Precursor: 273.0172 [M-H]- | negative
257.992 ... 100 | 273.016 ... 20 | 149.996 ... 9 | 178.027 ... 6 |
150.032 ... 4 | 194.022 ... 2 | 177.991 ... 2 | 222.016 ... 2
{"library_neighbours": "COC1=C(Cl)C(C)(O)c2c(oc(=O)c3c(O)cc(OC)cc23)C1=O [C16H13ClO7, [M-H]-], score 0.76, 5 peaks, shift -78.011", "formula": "C11H11ClO6", "fragments": "257.992 C10H7ClO6-; 178.027 C9H6O4-; 149.996 C7H2O4-", "class": "Benzenoids > Benzene and substituted derivatives > Benzoic acids and derivatives", "groups": "lactone; phenol; alcohol; methoxy; benzene ring; aryl chloride", "smiles": "COc1c(O)c(Cl)c2c(c1O)C(=O)OC(C)C2O", "instrument": "Orbitrap ID-X", "collision_energy": "NCE 30%"}
